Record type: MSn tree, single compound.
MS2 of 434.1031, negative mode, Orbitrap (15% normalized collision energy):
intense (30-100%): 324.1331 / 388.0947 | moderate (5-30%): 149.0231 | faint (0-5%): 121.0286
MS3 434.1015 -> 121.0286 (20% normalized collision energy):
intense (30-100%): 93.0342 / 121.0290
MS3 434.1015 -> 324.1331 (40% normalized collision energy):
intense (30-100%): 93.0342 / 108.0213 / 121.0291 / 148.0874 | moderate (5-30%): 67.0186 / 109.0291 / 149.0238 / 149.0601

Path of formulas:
C19H20N3O7S- -(C12H15N3O5S)-> C7H5O2-
- Adduct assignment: [M+HCOO]-
- Formula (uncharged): C18H19N3O5S
- Structure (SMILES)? CC1Oc2ccccc2OC1C(=O)Nc1ccc2c(c1)N(C)S(=O)(=O)N2C
